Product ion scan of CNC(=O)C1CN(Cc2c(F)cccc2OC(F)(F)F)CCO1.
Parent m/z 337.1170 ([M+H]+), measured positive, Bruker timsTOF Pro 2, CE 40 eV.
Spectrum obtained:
MAJOR, over 30%: 127.036, 193.028
MODERATE, 5 to 30%: 278.081
MINOR, up to 5%: 86.061, 101.020
